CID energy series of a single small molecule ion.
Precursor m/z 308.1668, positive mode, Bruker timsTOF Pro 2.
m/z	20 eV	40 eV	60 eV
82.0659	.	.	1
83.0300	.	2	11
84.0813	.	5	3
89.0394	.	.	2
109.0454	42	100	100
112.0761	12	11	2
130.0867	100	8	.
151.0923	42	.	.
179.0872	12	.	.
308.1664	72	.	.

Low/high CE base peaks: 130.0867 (C6H12NO2+) / 109.0454 (C7H6F+).
Q: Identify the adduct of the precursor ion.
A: [M+H]+
Q: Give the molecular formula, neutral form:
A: C17H22FNO3
Q: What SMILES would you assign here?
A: CC(CCc1ccccc1F)C(=O)N1CCC(C(=O)O)CC1
